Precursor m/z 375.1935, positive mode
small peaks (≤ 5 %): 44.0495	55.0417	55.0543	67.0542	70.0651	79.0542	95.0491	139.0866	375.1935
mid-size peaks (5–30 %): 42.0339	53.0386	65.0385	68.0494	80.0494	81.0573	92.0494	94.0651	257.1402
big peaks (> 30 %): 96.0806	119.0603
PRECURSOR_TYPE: [M+H]+
Calculate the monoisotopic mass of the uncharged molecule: 374.1855
Neutral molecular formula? C21H22N6O
Class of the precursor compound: N-phenylureas
Resolved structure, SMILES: [nH]1c(C2CC(NC(=O)Nc3ccc(C#N)cc3)CCN2C)nc2ccccc12
Assigned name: Glasdegib
Instrument: Orbitrap ID-X, MSn scans merged into one pseudo-MS2
Energy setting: stepped or merged NCE 20/30/40/60
